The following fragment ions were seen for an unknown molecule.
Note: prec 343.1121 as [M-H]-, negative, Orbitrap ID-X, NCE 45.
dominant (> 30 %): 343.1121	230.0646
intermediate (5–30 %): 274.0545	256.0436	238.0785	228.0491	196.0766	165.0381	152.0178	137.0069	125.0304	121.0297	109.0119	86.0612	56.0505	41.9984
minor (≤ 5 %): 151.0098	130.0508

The [M-H]- assignment implies a neutral mass of 343.1121 + 1.0073 = 344.1194 Da.
A 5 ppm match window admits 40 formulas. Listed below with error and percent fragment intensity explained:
C18H20N2O3S -0.3 ppm, 100%
C9H22FN6O3PS -0.6 ppm, 100%
C12H21N6O2PS +2.7 ppm, 99%
C11H17FN8O2S +4.2 ppm, 92%
Tie-break: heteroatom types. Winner C18H20N2O3S (-0.3 ppm, RDBE 10); runner-up C9H22FN6O3PS needs more element kinds.
Fragment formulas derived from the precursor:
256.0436 C14H10NO2S-, loss of morpholine (C4H9NO)
230.0646 C13H12NOS-, loss of C5H7NO2
137.0069 C7H5OS-, loss of C11H14N2O2
109.0119 C6H5S-, loss of C12H14N2O3
86.0612 C4H8NO-, loss of C14H11NO2S
Substructure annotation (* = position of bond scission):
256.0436 *C(=O)c1c(NC(=O)c2ccccc2)sc(C)c1C
230.0646 *c1c(NC(=O)c2ccccc2)sc(C)c1C
137.0069 *C(=O)c1c(*)sc(C)c1C
109.0119 *c1sc(C)c(C)c1*
The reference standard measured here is N-[4,5-dimethyl-3-(4-morpholinylcarbonyl)-2-thienyl]benzamide, C18H20N2O3S, c1(C)c(C)sc(NC(=O)c2ccccc2)c1C(=O)N1CCOCC1.
